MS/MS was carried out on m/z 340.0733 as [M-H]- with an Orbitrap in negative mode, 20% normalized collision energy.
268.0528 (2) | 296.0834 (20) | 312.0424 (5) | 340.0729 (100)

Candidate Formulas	C13H16F4NO3P (+0.5 ppm), C18H13F2N3S (+2.2 ppm), C10H9F2N9O3 (+2.7 ppm), C19H16ClNO3 (-3.8 ppm); 44 CHNOPSFCl formulas within 5 ppm
Formula	C19H16ClNO3
Class	Indolecarboxylic acids and derivatives
Smiles	O=C(O)c1c[nH]c2cc(Cl)c(-c3ccc(C4(O)CCC4)cc3)cc12
